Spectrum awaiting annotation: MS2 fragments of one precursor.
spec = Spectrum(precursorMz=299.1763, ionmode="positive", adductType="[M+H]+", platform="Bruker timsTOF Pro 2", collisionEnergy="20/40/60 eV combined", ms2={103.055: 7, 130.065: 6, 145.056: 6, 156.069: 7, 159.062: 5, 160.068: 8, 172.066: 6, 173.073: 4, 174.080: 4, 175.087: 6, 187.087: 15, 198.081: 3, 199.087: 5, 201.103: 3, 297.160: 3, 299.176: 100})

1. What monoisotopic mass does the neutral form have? 298.1681
2. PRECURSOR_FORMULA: C18H23N2O2+
3. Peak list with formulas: 187.087 C11H11N2O+, 175.087 C10H11N2O+, 156.069 C10H8N2+, 130.065 C9H8N+, 103.055 C8H7+
4. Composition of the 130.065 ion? C9H8N+
5. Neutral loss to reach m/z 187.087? C7H12O
6. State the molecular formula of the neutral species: C18H22N2O2
7. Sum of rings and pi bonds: 9
8. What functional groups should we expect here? alcohol, methoxy, aniline nitrogen, benzene ring, pyridine, piperidine
9. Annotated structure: COc1cccc2c(N3CCC(C4(O)CC4)CC3)nccc12
